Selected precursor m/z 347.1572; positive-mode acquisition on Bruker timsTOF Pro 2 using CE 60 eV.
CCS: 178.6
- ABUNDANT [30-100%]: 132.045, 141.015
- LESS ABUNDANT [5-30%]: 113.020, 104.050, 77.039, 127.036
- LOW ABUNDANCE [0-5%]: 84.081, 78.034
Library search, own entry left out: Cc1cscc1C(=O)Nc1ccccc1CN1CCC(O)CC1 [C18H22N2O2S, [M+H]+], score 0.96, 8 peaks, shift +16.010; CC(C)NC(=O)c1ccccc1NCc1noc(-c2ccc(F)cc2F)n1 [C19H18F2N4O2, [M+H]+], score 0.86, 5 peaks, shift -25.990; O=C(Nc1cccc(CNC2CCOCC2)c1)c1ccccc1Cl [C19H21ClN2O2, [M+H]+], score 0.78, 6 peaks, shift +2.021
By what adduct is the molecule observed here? [M+H]+
Neutral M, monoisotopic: 346.1493
Formula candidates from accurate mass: C19H20F2N2O2 (+1.8 ppm), C14H21ClF2N6 (+4.3 ppm), C12H17F3N8O (+6.3 ppm), C15H16F2N8 (+9.6 ppm); 67 CHNOPSFCl formulas within 10 ppm
Based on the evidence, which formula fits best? C19H20F2N2O2
What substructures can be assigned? amide; alcohol; tertiary amine; benzene ring; piperidine; aryl fluoride
Report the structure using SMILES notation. O=C(Nc1ccccc1CN1CCC(O)CC1)c1cc(F)ccc1F
